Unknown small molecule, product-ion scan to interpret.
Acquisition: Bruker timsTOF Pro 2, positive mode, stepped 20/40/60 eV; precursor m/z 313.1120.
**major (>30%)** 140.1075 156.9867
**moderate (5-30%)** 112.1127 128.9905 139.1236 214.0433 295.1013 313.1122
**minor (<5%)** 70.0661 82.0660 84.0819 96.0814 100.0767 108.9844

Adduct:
[M+H]+
Which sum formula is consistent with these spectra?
C15H18ClFN2O2
Translate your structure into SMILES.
CC(CNC(=O)c1cccc(F)c1Cl)N1CCCCC1=O
Name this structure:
2-chloro-3-fluoro-N-[2-(2-oxopiperidin-1-yl)propyl]benzamide
